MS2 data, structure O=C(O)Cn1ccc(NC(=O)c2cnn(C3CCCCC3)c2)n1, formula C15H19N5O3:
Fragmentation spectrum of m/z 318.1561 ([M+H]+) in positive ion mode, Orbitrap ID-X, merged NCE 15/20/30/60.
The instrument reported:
**Strong (>30%)** 318.1560 [C15H20N5O3+] 95.0236 [C4H3N2O+] 69.0444 [C3H5N2+]
**Medium (5-30%)** 236.0780 [C9H10N5O3+] 218.0674 [C9H8N5O2+] 151.1230 [C9H15N2+] 122.0345 [C5H4N3O+] 96.0552 [C4H6N3+]
